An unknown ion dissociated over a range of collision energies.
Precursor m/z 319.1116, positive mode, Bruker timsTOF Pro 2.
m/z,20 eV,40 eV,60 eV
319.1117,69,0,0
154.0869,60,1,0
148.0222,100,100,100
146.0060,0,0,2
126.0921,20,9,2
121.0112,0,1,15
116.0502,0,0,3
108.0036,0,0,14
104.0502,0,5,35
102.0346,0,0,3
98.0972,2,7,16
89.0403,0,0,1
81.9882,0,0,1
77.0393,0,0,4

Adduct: [M+H]+
Fragments: 154.0869 C8H12NO2+, 148.0222 C8H6NS+, 126.0921 C7H12NO+, 98.0972 C6H12N+
Formula: C16H18N2O3S
Smiles: O=C(CN1CCCCCC1=O)OCc1nc2ccccc2s1
Name: (1,3-benzothiazol-2-yl)methyl 2-(2-oxoazepan-1-yl)acetate
